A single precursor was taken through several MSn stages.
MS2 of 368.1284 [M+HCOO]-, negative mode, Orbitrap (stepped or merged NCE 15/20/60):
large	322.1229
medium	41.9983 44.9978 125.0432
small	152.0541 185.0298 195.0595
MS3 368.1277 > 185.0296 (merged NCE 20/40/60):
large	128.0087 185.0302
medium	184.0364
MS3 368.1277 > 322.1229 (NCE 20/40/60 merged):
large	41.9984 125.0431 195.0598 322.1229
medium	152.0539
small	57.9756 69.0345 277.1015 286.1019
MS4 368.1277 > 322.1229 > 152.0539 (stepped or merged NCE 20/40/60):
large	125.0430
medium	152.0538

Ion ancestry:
C16H22N3O5S- -(CH2O2)-> C15H20N3O3S- -(C7H10N2O3)-> C8H10NS-
{"formula": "C15H21N3O3S", "smiles": "NC(=O)C1(O)CCN(C(=O)c2scnc2C2CCCC2)CC1"}
